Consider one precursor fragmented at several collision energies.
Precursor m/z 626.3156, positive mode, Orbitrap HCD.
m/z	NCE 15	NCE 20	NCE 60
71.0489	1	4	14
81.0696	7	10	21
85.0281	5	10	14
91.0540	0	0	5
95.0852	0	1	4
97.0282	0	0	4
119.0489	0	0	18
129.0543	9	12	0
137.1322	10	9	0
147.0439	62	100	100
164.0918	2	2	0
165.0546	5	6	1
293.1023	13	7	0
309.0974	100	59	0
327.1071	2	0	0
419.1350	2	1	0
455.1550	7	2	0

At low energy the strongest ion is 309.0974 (C15H17O7+), but at high energy 147.0439 (C9H7O2+) outgrows it.
Precursor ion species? [M+NH4]+. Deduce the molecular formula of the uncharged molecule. C31H44O12. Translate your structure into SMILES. CC(C)=CCCC(C)=CCOC1OC(CO)C(OC(=O)C=Cc2ccc(O)cc2)C(OC2OC(C)C(O)C(O)C2O)C1O. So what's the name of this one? ligurobustoside C. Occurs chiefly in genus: Ligustrum.
